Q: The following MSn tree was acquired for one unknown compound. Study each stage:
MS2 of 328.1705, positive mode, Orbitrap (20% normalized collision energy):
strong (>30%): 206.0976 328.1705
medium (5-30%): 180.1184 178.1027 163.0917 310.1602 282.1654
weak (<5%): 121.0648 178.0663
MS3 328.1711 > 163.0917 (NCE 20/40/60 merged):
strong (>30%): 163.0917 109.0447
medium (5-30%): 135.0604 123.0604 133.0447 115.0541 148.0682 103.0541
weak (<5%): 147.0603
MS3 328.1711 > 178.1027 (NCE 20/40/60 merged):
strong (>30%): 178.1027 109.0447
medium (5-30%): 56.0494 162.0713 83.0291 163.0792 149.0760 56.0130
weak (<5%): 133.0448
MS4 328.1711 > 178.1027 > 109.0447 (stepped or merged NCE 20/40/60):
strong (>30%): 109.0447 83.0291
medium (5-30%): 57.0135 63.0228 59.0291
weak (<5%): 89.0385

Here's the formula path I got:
C20H23FNO2+ -(C9H11NO2)-> C11H12F+
C20H23FNO2+ -(C9H10O2)-> C11H13FN+ -(C4H7N)-> C7H6F+
Adduct: [M+H]+
Formula: C20H22FNO2
Smiles: N1(C(=O)C(O)Cc2ccccc2)CCC(c2ccc(F)cc2)CC1
